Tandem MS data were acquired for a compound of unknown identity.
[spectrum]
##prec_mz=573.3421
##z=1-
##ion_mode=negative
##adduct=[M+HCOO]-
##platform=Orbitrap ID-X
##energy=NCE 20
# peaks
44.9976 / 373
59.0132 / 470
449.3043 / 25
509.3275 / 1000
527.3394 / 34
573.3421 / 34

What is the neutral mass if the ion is [M+HCOO]-? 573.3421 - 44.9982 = 528.3439 Da.
At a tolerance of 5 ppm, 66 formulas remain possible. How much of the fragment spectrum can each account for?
C31H43F3N4 -0.2 ppm, 56%
C26H49N4O5P -0.3 ppm, 56%
C27H49ClN4O4 -0.6 ppm, 56%
C32H48O6 -2.3 ppm, 56%
Tie-break: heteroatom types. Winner C32H48O6 (-2.3 ppm, RDBE 9); runner-up C31H43F3N4 needs more element kinds.
The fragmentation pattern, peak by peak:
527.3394 C32H47O6-, loss of formic acid from the adduct (CH2O2)
509.3275 C32H45O5-, loss of CH4O3
44.9976 CHO2-, loss of C32H48O6
Which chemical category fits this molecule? Lipids and lipid-like molecules > Prenol lipids
The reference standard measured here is Alisol C monoacetate, C32H48O6, C1CC2(C)C(CCC3(C)C2C(O)CC2=C(C(C)CC(OC(C)=O)C4OC4(C)C)C(=O)CC23C)C(C)(C)C1=O.
